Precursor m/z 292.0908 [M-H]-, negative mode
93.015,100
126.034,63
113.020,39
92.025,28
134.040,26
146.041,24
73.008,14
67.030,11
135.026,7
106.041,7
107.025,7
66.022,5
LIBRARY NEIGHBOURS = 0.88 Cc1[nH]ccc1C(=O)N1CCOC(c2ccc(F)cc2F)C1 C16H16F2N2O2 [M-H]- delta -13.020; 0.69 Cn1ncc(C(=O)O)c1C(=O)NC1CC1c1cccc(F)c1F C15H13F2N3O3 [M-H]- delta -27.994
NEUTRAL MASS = 293.0976
FORMULA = C14H13F2N3O2
SMILES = O=C(c1cn[nH]c1)N1CCOC(c2ccc(F)cc2F)C1
INSTRUMENT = Bruker timsTOF Pro 2
COLLISION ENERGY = 60 eV
CCS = 169.6
